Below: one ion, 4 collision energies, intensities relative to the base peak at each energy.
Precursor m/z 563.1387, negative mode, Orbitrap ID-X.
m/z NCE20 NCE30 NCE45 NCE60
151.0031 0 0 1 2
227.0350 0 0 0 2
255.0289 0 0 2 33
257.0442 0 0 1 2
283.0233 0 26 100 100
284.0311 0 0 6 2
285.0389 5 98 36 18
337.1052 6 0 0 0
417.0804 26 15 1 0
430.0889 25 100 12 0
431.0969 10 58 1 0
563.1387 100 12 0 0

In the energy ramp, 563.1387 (C26H27O14-) starts as the base peak and 283.0233 (C15H7O6-) ends as it.
{"adduct": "[M-H]-", "fragments": "431.0969 C21H19O10-, 430.0889 C21H18O10-, 417.0804 C20H17O10-, 285.0389 C15H9O6-, 283.0233 C15H7O6-, 255.0289 C14H7O5-", "formula": "C26H28O14", "class": "Flavonoids / Flavonoid glycosides", "smiles": "C1(O)C(O)COC(Oc2c(-c3ccc(O)cc3)oc3cc(OC4OC(C)C(O)C(O)C4O)cc(O)c3c2=O)C1O", "name": "Kaenpferol 3-xyloside 7-rhamnoside"}
